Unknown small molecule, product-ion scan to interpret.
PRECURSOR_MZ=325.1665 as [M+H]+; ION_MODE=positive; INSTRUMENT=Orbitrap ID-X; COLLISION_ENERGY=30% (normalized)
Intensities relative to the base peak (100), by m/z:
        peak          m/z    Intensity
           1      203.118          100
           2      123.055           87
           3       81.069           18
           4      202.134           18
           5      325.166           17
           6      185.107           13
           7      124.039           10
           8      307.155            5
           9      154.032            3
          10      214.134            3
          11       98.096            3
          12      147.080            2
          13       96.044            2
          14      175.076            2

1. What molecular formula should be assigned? C18H20N4O2
2. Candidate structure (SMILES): O=C(NC1CCCCC1NC(=O)c1ccccn1)c1ccccn1
